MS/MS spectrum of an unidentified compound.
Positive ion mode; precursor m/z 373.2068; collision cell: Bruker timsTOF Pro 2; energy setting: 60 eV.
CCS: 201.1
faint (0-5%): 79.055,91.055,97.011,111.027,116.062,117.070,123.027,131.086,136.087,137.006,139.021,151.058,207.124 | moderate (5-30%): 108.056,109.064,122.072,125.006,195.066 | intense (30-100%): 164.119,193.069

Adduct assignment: [M+H]+. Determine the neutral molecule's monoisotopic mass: 372.1984. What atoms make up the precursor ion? C20H29N4OS+. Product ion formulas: 193.069 C11H13OS+; 164.119 C9H14N3+; 122.072 C6H8N3+. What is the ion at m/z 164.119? C9H14N3+. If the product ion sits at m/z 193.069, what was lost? C9H16N4. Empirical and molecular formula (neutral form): C20H28N4OS. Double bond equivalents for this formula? 9. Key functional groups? amide; thiophene. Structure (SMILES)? O=C(NCCc1nnc2n1CCCCC2)c1cc2c(s1)CCCCCC2.
